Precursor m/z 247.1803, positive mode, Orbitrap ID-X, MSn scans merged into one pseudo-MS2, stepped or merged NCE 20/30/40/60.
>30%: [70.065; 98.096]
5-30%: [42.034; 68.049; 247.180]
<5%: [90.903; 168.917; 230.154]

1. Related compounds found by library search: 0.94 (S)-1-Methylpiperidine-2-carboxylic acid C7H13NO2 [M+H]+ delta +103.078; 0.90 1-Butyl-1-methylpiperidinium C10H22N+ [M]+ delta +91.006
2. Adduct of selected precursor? [M+H]+
3. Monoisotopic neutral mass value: 246.1732
4. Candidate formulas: C15H22N2O (-0.8 ppm)
5. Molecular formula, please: C15H22N2O
6. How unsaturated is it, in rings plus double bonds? 6
7. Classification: Organoheterocyclic compounds > Piperidines > Piperidinecarboxylic acids and derivatives
8. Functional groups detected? amide; tertiary amine; benzene ring; piperidine
9. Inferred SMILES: c1ccc(C)c(NC(=O)C2CCCCN2C)c1C
10. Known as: mepivacaine
